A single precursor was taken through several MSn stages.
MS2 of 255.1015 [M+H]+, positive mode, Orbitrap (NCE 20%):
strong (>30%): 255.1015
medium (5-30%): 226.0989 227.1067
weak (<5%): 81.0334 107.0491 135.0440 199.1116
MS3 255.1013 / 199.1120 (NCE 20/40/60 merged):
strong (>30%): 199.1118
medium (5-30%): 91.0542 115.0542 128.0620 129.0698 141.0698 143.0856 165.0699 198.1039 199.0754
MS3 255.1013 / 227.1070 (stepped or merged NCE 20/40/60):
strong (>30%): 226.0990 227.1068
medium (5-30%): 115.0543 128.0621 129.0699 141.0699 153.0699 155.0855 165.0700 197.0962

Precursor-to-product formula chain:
C16H15O3+, minus C2O2 gives C14H15O+
C16H15O3+, minus CO gives C15H15O2+
Formula: C16H14O3
Smiles: O=C1C(=Cc2ccco2)CCCC1=Cc1ccco1
